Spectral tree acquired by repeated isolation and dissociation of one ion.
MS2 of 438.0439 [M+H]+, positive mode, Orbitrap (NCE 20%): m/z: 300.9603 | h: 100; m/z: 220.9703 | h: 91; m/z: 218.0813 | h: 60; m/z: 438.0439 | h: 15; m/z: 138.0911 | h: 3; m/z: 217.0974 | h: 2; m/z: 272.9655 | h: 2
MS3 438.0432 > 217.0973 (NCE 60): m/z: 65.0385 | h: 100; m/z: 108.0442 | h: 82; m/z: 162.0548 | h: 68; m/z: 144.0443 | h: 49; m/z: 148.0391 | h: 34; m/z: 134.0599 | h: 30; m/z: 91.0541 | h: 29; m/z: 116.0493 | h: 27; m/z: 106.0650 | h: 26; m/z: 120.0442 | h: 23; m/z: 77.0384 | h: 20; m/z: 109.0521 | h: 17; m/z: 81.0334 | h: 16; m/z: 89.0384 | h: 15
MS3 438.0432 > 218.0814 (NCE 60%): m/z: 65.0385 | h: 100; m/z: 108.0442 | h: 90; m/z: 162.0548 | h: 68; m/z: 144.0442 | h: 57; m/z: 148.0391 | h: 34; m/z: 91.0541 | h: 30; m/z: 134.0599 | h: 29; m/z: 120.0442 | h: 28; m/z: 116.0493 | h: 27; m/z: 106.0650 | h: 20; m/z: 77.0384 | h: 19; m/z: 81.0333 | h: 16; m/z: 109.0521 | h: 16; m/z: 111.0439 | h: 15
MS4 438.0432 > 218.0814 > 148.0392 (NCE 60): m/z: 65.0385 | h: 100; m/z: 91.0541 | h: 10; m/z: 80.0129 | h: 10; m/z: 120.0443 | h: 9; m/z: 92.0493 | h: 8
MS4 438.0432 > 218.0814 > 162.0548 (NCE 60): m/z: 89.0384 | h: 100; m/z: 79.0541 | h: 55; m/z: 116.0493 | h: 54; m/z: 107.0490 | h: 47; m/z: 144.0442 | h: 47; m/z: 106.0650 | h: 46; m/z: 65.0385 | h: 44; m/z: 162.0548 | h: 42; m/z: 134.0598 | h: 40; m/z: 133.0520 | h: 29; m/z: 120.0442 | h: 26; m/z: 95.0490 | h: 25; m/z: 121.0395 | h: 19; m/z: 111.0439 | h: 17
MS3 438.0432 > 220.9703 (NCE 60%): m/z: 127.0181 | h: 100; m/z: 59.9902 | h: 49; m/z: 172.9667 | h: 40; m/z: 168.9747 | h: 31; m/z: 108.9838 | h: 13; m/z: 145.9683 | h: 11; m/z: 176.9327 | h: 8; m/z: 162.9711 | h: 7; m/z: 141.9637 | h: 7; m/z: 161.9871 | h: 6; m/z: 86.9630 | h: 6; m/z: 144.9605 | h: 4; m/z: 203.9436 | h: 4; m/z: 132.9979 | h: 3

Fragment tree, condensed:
C19H18Cl2N3O3S+ -(C7H5Cl2NOS)-> C12H13N2O2+
C19H18Cl2N3O3S+ -(C7H6Cl2N2S)-> C12H12NO3+ -(C4H6O)-> C8H6NO2+
C19H18Cl2N3O3S+ -(C7H6Cl2N2S)-> C12H12NO3+ -(C3H4O)-> C9H8NO2+
C19H18Cl2N3O3S+ -(C12H11NO3)-> C7H7Cl2N2S+
Deduce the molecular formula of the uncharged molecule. C19H17Cl2N3O3S
Structure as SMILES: CCOc1ccc(NC(=O)C2CC(=O)N=C(Nc3ccc(Cl)c(Cl)c3)S2)cc1
